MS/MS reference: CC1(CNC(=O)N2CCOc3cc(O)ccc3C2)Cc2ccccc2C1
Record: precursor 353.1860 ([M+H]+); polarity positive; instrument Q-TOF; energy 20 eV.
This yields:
peaks = [(123.0447, 6), (149.0601, 8), (166.0865, 100), (231.1495, 11), (353.1863, 23)]
